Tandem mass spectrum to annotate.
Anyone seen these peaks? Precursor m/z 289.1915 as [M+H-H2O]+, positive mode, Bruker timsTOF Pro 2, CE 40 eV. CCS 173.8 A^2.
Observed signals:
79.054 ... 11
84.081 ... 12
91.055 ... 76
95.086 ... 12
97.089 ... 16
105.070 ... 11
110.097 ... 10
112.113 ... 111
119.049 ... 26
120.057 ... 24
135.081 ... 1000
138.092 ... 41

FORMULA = C17H26N2O3
GROUPS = alcohol; methoxy; urea; benzene ring; pyrrolidine
SMILES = COc1ccc(CNC(=O)N2CCCC2C(C)(C)O)cc1C
NAME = 2-(2-hydroxypropan-2-yl)-N-[(4-methoxy-3-methylphenyl)methyl]pyrrolidine-1-carboxamide
